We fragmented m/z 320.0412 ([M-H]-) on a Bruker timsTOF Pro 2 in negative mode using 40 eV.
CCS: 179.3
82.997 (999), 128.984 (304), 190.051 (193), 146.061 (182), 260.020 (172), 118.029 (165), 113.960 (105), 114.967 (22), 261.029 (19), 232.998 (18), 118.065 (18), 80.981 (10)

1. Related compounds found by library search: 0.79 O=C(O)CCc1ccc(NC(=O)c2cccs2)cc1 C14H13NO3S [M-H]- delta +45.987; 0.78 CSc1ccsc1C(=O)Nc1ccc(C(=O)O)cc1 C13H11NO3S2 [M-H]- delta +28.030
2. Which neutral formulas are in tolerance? C15H15NO3S2 (-2.7 ppm), C11H12FNO9 (-3.5 ppm), C9H15Cl2F2N3O3 (+8.2 ppm), C12H14ClF2N3OS (-9.2 ppm); 77 CHNOPSFCl formulas within 10 ppm
3. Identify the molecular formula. C15H15NO3S2
4. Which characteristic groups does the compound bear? carboxylic acid; amide; thioether; benzene ring; thiophene
5. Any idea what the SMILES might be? CSc1ccsc1C(=O)Nc1ccc(CCC(=O)O)cc1
6. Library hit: 3-{4-[3-(methylsulfanyl)thiophene-2-amido]phenyl}propanoic acid
